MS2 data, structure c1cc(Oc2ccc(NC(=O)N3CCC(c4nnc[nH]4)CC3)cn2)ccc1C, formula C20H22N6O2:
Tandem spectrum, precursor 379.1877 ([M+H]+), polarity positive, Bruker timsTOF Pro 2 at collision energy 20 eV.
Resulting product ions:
HIGH (over 30%): 153.114	227.082. MID (5 to 30%): 179.093	201.103	379.188.
CCS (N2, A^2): 204.4
